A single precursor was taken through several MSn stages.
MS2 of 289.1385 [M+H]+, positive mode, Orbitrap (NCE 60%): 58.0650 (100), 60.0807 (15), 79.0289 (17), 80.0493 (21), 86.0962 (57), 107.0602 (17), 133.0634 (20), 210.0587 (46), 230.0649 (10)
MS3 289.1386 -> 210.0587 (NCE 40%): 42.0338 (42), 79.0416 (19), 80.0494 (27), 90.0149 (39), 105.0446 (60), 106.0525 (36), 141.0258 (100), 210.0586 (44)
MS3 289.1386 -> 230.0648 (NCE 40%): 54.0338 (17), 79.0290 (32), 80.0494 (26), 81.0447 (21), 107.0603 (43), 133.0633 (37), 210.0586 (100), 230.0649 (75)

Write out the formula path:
C11H16F3N6+ -(C3H10FN)-> C8H6F2N5+
C11H16F3N6+ -(C3H9N)-> C8H7F3N5+
FORMULA	C11H15F3N6
SMILES	CCN(C)CCNc1ccc2nnc(C(F)(F)F)n2n1
